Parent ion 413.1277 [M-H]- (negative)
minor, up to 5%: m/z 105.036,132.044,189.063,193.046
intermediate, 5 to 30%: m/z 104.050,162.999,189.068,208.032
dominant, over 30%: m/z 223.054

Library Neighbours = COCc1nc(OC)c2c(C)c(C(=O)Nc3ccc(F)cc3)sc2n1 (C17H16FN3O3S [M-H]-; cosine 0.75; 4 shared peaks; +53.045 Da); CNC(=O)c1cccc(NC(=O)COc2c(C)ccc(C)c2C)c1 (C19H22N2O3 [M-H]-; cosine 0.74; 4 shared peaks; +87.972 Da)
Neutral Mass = 414.1362
Formula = C20H22N4O4S
Groups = amide, methoxy, benzene ring, thiophene, pyrimidine
Smiles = CNC(=O)C(NC(=O)c1sc2nc(COC)nc(OC)c2c1C)c1ccccc1
Instrument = Bruker timsTOF Pro 2
Collision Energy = 40 eV
Ccs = 214.4
